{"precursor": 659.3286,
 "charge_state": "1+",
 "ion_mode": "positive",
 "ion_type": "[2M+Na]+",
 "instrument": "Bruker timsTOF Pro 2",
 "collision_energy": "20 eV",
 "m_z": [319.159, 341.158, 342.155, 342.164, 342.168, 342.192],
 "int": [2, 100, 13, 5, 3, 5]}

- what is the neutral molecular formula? C16H22N4O3
- Precursor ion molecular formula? C32H44N8NaO6+
- Key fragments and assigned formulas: 341.158 C16H22N4NaO3+
